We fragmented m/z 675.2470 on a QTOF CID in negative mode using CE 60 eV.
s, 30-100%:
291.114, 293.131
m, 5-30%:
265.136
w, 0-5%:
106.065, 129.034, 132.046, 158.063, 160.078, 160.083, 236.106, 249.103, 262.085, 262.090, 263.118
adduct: [2M-H]-
formula: C19H18N2O4
fragments: 293.131 C18H17N2O2-, 291.114 C18H15N2O2-, 265.136 C17H17N2O-, 263.118 C17H15N2O-, 158.063 C10H8NO-
groups: carboxylic acid; amide; lactam; benzene ring
smiles: CN1C(=O)CCc2cc(C(=O)Nc3cccc(CC(=O)O)c3)ccc21
